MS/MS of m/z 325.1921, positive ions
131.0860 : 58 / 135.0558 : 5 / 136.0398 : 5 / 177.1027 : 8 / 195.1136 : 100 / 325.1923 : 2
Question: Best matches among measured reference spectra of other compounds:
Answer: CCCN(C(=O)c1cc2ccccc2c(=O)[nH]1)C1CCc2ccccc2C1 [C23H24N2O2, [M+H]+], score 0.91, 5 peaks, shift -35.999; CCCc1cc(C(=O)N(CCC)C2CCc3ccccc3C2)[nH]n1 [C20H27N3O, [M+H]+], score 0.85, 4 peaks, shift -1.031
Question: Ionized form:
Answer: [M+H]+
Question: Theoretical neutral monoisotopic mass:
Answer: 324.1838
Question: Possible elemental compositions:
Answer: C14H30Cl2N4 (+0.2 ppm), C20H24N2O2 (+3.2 ppm), C17H28ClF3 (+5.1 ppm), C12H28N4O4S (+5.2 ppm); 27 CHNOPSFCl formulas within 10 ppm
Question: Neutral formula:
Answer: C20H24N2O2
Question: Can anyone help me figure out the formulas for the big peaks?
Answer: 195.1136 C10H15N2O2+, 177.1027 C10H13N2O+, 136.0398 C7H6NO2+, 135.0558 C7H7N2O+, 131.0860 C10H11+
Question: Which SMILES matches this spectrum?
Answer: c1ccc2c(c1)CCC(N(CCC)C(=O)c1cc(C)cc(O)n1)C2
Question: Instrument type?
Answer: Bruker timsTOF Pro 2
Question: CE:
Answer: 20 eV
Question: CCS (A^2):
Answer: 178.0
